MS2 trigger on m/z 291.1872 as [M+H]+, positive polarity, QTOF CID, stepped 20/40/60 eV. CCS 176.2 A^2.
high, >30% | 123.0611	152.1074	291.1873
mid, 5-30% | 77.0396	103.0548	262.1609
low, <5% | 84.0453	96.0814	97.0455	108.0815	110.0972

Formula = C17H23FN2O
Precursor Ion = C17H24FN2O+
Fragments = 262.1609 C16H21FNO+; 152.1074 C9H14NO+; 123.0611 C8H8F+; 110.0972 C7H12N+; 84.0453 C4H6NO+
Smiles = C1C(C(=O)NCc2ccc(F)c(C)c2)C1C1CCNCC1
